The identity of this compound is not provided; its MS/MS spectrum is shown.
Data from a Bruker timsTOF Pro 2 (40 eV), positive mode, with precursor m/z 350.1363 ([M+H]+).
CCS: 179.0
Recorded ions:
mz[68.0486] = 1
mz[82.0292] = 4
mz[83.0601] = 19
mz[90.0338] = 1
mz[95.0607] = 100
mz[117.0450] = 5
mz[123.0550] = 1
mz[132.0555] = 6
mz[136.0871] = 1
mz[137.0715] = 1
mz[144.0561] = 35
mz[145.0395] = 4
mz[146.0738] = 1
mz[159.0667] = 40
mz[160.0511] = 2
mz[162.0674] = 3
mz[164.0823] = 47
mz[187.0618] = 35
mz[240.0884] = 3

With [M+H]+ as the ion type, we get M = 350.1363 - 1.0073 = 349.1290.
formula_candidates=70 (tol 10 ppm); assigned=C17H15N7O2; error=+0.9 ppm; rdbe=14
Peak-by-peak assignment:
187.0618 C9H7N4O+, loss of C8H9N3O
164.0823 C8H10N3O+, loss of C9H6N4O
159.0667 C8H7N4+, loss of C9H9N3O2
144.0561 C8H6N3+, loss of C9H10N4O2
132.0555 C7H6N3+, loss of C10H10N4O2
95.0607 C5H7N2+, loss of C12H9N5O2
83.0601 C4H7N2+, loss of C13H9N5O2
Fragment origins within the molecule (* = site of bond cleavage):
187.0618 *C(=O)Nc1cccc(-c2nnc[nH]2)c1
164.0823 *c1cc(Cn2cc(C)cn2)on1
159.0667 *Nc1cccc(-c2nnc[nH]2)c1
144.0561 *c1cccc(-c2nnc[nH]2)c1
Verdict: Cc1cnn(Cc2cc(C(=O)Nc3cccc(-c4nnc[nH]4)c3)no2)c1 (formula C17H15N7O2).
